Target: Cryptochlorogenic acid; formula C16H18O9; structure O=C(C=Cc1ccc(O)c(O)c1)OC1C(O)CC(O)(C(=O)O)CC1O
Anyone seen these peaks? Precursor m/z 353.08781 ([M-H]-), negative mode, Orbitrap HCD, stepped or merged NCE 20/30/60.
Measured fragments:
59.01347:4(C2H3O2-) 67.01842:4(C4H3O-) 85.02900:14(C4H5O2-) 93.03418:31(C6H5O-) 111.04467:5(C6H7O2-) 127.03967:3(C6H7O3-) 134.03676:8(C8H6O2-) 135.04475:70(C8H7O2-) 137.02391:4(C7H5O3-) 155.03482:5(C7H7O4-) 161.02412:3(C9H5O3-) 173.04506:100(C7H9O5-) 179.03447:74(C9H7O4-) 191.05550:46(C7H11O6-) 353.08627:19(C16H17O9-)
